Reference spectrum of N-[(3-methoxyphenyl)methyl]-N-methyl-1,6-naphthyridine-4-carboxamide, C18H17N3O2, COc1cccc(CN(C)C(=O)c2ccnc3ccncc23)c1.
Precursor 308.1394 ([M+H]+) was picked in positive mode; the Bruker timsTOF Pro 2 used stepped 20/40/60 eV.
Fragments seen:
91.0548 62
103.0422 62
104.0496 30
121.0655 185
130.0532 156
131.0609 168
159.0564 196
308.1408 999
Ion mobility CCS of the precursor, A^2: 166.2
